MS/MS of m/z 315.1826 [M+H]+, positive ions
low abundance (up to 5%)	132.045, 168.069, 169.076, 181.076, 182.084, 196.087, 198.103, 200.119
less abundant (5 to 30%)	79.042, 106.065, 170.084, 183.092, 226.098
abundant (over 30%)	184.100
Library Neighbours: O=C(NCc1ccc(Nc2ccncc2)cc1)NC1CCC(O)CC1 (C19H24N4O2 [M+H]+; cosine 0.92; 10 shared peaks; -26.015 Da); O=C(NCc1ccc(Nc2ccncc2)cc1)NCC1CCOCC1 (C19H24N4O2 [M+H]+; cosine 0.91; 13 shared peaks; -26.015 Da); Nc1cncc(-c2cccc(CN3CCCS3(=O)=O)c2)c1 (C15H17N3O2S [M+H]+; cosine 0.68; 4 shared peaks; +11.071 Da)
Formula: C17H22N4O2
Fragments: 226.098 C13H12N3O+; 184.100 C12H12N2+; 183.092 C12H11N2+; 106.065 C7H8N+; 79.042 C5H5N+
Rdbe: 9
Smiles: C(C)(CCO)NC(=O)NCc1ccc(Nc2ccncc2)cc1
Instrument: Bruker timsTOF Pro 2
Collision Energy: 60 eV
